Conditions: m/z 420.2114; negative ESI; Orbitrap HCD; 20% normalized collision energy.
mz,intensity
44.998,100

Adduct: [M+HCOO]-
Formula: C18H28F3N3O2
Rdbe: 5
Groups: amide, tertiary amine, piperidine, trifluoromethyl
Smiles: O=C(NCC1CC1)C1CCCN(CC(=O)N2CCCC(C(F)(F)F)C2)C1
